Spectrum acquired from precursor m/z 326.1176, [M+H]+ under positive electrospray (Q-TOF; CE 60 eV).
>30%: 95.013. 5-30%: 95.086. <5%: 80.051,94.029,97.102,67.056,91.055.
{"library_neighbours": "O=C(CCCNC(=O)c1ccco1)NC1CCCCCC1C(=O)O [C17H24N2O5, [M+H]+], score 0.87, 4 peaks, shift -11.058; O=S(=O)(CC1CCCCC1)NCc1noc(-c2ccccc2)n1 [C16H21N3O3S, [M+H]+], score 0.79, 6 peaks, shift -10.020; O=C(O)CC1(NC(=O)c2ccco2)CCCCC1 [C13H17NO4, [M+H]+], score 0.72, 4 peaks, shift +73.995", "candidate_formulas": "C15H15N7S (-2.0 ppm), C14H19N3O4S (+2.1 ppm), C12H21F2N3OS2 (+2.8 ppm), C16H21Cl2N3 (-2.9 ppm), C11H20F5NO2S (-9.7 ppm); 55 CHNOPSFCl formulas within 10 ppm", "formula": "C14H19N3O4S", "fragments": "97.102 C7H13+; 95.086 C7H11+", "groups": "sulfonamide, furan", "smiles": "O=S(=O)(CC1CCCCC1)NCc1noc(-c2ccco2)n1"}
